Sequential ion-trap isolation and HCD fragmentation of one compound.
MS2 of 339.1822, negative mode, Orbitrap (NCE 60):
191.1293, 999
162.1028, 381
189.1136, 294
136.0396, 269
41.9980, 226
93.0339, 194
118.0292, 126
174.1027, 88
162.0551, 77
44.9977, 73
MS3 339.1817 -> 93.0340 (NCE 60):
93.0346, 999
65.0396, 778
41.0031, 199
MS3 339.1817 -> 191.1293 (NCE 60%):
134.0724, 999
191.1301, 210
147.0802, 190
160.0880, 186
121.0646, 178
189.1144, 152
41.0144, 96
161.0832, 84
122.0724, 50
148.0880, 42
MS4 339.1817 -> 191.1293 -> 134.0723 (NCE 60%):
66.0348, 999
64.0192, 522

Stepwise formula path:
C19H23N4O2- -(C13H18N4O)-> C6H5O-
C19H23N4O2- -(C9H8O2)-> C10H15N4- -(C3H7N)-> C7H8N3-
State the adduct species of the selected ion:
[M-H]-
Predicted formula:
C19H24N4O2
In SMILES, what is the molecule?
CCOc1ccccc1C(=O)N1CCC(c2nc(C3CC3)n[nH]2)CC1
What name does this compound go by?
4-(5-CYCLOPROPYL-4H-1,2,4-TRIAZOL-3-YL)-1-(2-ETHOXYBENZOYL)PIPERIDINE
